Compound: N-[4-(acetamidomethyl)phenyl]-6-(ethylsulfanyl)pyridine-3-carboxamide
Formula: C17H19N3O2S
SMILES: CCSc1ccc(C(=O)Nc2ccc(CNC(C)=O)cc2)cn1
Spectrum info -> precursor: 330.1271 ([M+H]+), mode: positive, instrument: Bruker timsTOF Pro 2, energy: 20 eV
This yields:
# abundant
271.090 [C15H15N2OS+], 166.033 [C8H8NOS+]
# less abundant
330.127 [C17H20N3O2S+], 259.090 [C14H15N2OS+], 273.088
# low abundance
168.029
Ion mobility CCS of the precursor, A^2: 173.2
